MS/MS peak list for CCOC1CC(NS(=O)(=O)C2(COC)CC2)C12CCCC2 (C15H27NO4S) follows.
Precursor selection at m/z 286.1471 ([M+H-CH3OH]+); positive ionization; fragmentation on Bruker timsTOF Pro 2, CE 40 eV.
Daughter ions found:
**large (above 30% of base peak)** 79.055 91.055 93.071 94.065 108.081 110.097 123.081 137.097
Collision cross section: 164.1
